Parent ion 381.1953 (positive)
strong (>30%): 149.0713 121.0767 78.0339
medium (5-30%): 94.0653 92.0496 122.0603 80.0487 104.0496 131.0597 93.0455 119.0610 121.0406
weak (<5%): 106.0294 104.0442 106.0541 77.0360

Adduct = [M+H]+
Candidate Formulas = C18H28N4O3S (-0.5 ppm), C13H26ClFN8O2 (+7.6 ppm), C21H30FO3P (-9.6 ppm); 67 CHNOPSFCl formulas within 10 ppm
Formula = C18H28N4O3S
Fragments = 149.0713 C8H9N2O+, 131.0597 C8H7N2+, 121.0767 C7H9N2+, 104.0496 C7H6N+, 94.0653 C6H8N+, 92.0496 C6H6N+, 80.0487 C5H6N+, 78.0339 C5H4N+
Groups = amide, sulfonamide, pyridine, piperidine
Smiles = CN(C)c1ncccc1C(=O)N1CCCC(S(=O)(=O)NC2CCCC2)C1
Instrument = Bruker timsTOF Pro 2
Collision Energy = 60 eV
Ccs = 187.7
